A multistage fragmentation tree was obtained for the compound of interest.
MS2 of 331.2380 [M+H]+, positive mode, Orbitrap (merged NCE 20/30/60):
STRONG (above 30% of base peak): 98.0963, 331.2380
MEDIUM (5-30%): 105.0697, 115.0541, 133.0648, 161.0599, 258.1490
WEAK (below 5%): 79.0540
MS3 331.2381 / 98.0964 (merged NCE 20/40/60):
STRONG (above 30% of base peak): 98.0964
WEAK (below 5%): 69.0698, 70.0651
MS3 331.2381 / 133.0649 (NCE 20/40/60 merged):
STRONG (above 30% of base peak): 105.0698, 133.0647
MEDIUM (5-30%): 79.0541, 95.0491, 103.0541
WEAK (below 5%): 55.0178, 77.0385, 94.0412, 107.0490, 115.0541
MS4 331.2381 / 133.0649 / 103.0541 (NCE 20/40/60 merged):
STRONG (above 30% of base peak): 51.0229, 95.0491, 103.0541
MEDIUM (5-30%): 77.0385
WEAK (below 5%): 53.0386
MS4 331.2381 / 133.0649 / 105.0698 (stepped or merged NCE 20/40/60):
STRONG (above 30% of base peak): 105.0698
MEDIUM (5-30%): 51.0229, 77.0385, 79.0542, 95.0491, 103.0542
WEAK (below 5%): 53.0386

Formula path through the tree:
C20H31N2O2+, minus C14H19NO2 gives C6H12N+
C20H31N2O2+, minus C11H22N2O gives C9H9O+, minus CH2O gives C8H7+
C20H31N2O2+, minus C11H22N2O gives C9H9O+, minus CO gives C8H9+
1. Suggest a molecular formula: C20H30N2O2
2. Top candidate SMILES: N(CC)(CC)CC1CCN(C(=O)C2CC2c2cccc(O)c2)CC1
